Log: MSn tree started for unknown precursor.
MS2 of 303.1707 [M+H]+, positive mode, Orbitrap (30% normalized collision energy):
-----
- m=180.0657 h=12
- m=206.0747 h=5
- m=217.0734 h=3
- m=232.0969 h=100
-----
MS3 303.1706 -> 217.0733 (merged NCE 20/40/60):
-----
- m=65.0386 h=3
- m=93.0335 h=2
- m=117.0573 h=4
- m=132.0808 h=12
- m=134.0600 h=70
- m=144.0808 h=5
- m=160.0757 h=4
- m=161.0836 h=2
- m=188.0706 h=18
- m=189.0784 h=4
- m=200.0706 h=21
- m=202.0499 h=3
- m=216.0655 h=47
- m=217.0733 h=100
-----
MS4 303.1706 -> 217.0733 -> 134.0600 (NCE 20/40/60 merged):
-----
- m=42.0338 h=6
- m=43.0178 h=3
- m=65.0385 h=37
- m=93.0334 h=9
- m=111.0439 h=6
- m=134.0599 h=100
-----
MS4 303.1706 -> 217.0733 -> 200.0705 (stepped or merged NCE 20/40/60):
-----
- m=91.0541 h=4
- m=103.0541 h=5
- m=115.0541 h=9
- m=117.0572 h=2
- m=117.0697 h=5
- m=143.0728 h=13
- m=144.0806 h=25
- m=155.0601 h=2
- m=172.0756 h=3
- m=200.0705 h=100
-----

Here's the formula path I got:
C17H23N2O3+ -(C5H12N)-> C12H11NO3+ -(HO)-> C12H10NO2+
1. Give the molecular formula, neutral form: C17H22N2O3
2. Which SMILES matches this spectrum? c12c(OC)ccc(OC)c1[nH]c(C)c(CN1CCCC1)c2=O
